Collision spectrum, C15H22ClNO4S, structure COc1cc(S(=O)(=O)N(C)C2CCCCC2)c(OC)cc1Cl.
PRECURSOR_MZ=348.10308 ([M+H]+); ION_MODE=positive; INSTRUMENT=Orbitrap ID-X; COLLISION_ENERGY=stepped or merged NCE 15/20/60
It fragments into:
MZ	95.04874	108.05655	113.01489	124.05154	125.98615	143.02545	159.02040	169.01614	171.02063	234.98266	252.99312	266.02474
Int.	114	253	57	63	79	144	121	118	163	176	511	1000
ann	-	-	C6H6Cl+	-	-	C7H8ClO+	C7H8ClO2+	-	C8H8ClO2+	C8H8ClO4S+	-	C9H13ClNO4S+
